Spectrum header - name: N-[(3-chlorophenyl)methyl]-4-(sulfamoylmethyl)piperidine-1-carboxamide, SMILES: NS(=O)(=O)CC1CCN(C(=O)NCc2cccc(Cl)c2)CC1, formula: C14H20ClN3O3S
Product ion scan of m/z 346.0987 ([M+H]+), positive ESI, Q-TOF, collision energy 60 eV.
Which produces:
Product m/z;relative abundance;ion
69.0697;7;C5H9+
79.0545;19;C6H7+
81.0700;17;C6H9+
82.0655;14;C5H8N+
84.0810;4;C5H10N+
89.0386;26;C7H5+
96.0815;6;C6H10N+
98.0968;98;C6H12N+
98.9996;13;
125.0154;100;C7H6Cl+
162.0584;4;C6H12NO2S+
Collision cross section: 175.5
